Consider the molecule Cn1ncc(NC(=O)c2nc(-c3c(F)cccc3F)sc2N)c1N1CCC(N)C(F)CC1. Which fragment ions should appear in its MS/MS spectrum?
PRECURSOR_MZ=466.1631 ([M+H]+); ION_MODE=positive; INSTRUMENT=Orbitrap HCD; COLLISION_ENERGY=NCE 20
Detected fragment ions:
191.1292 100
194.1088 40
211.1357 44
228.1622 24
421.1071 26
429.1320 44
449.1386 76
466.1645 73
